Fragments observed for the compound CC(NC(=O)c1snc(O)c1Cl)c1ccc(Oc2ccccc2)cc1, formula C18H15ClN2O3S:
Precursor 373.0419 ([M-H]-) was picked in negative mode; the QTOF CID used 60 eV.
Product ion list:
72.9728 (14), 73.9713 (21), 90.9420 (81), 118.0291 (12), 132.9385 (22, C3ClNOS-), 161.0053 (14), 188.0173 (100), 189.0253 (99)
Collision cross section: 198.8
